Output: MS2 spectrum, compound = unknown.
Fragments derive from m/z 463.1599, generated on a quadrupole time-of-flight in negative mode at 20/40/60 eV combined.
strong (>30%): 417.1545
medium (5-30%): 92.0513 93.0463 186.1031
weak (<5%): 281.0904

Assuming [M+HCOO]-, subtracting the adduct gives 463.1599 - 44.9982 = 418.1617 Da for the neutral.
Q: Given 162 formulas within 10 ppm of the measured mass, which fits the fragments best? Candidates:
C21H21F3N4O2 +0.1 ppm, 100%
C16H27N4O7P -0.1 ppm, 100%
C17H27ClN4O6 -0.5 ppm, 100%
C19H18N10O2 +0.7 ppm, 100%
C21H21F3N4O2 and C19H18N10O2 explain the fragments about equally well. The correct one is C21H21F3N4O2 (+0.1 ppm, RDBE 12).
Observed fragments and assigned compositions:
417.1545 C21H20F3N4O2-, loss of formic acid from the adduct (CH2O2)
186.1031 C11H12N3-, loss of C11H10F3NO4
Substructure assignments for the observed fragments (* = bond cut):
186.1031 *c1cnn(-c2ccccn2)c1C(C)C
Taken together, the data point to 5-(propan-2-yl)-1-(pyridin-2-yl)-N-{[3-(2,2,2-trifluoroethoxy)phenyl]methyl}-1H-pyrazole-4-carboxamide (C21H21F3N4O2; CC(C)c1c(C(=O)NCc2cccc(OCC(F)(F)F)c2)cnn1-c1ccccn1).
Isomeric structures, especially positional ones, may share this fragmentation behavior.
